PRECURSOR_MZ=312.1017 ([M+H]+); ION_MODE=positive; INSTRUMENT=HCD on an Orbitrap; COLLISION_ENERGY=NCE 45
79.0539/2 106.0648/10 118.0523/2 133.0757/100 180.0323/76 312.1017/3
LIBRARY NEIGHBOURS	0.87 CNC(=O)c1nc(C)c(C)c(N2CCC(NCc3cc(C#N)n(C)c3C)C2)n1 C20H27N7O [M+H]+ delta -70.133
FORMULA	C16H14ClN5
FRAGMENTS	180.0323 C8H7ClN3+, 133.0757 C8H9N2+, 106.0648 C7H8N+
SMILES	c12cc(Cl)ccc1ncnc2N1C2CCC1c1cn[nH]c1C2
